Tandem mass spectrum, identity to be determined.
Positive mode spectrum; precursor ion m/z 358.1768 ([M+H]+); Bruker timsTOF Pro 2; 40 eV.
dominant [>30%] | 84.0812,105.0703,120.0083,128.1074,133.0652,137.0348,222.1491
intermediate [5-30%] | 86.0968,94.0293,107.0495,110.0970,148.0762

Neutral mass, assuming [M+H]+: 358.1768 - 1.0073 = 357.1695 Da.
At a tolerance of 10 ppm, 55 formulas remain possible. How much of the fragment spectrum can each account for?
C16H24FN3O5 -1.3 ppm, 100%
C19H23N3O4 +1.9 ppm, 100%
C14H24ClN7O2 +4.3 ppm, 100%
C13H24N7O3P +4.8 ppm, 100%
C12H20FN9O3 +6.2 ppm, 100%
Tie-break: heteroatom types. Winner C19H23N3O4 (+1.9 ppm, RDBE 10); runner-up C16H24FN3O5 needs more element kinds.
Assigned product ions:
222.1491 C13H20NO2+, loss of C6H4N2O2
137.0348 C6H5N2O2+, loss of C13H19NO2
133.0652 C9H9O+, loss of C10H15N3O3
128.1074 C7H14NO+, loss of C12H10N2O3
120.0083 C6H2NO2+, loss of C13H22N2O2
105.0703 C8H9+, loss of C11H15N3O4
84.0812 C5H10N+, loss of C14H14N2O4
Substructure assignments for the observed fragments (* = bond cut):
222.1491 *N1CC(COc2ccccc2)OC(C)(C)C1
137.0348 *C(=O)c1cc(C(N)=O)c[nH]1
133.0652 *CC(*)COc1ccccc1
128.1074 *CC1CN(*)CC(C)(C)O1
On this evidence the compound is 5-[2,2-dimethyl-6-(phenoxymethyl)morpholine-4-carbonyl]-1H-pyrrole-3-carboxamide (C19H23N3O4), SMILES CC1(C)CN(C(=O)c2cc(C(N)=O)c[nH]2)CC(COc2ccccc2)O1.
